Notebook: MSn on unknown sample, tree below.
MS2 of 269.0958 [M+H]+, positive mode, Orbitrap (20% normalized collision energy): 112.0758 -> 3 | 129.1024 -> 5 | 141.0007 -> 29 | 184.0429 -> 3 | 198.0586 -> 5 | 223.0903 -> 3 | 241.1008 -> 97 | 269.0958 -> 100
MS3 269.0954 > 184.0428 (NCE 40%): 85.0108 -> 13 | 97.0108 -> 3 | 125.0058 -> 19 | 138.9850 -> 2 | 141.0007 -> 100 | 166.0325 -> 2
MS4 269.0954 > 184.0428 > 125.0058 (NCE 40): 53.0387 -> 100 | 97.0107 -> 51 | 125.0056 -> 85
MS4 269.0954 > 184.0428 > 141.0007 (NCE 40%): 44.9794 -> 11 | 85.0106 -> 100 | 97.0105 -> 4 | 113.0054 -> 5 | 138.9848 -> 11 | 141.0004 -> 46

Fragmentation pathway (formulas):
C12H17N2O3S+ -(C4H7NO)-> C8H10NO2S+ -(C2H5NO)-> C6H5OS+
C12H17N2O3S+ -(C4H7NO)-> C8H10NO2S+ -(C2H5N)-> C6H5O2S+
{"formula": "C12H16N2O3S", "smiles": "CC1(C)C(=O)NCCN1Cc1ccsc1C(=O)O"}
